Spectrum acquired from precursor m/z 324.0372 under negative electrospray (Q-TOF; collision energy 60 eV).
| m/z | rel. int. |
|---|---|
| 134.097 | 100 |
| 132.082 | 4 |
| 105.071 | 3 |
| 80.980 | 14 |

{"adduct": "[M-H]-", "precursor_ion": "C14H14NO4S2-", "fragments": "134.097 C9H12N-, 132.082 C9H10N-, 80.980 C4HS-", "formula": "C14H15NO4S2", "groups": "carboxylic acid, aniline nitrogen, sulfonamide, benzene ring, thiophene", "smiles": "Cc1cc(C)cc(N(C)S(=O)(=O)c2cc(C(=O)O)cs2)c1", "name": "5-[(3,5-dimethylphenyl)(methyl)sulfamoyl]thiophene-3-carboxylic acid"}
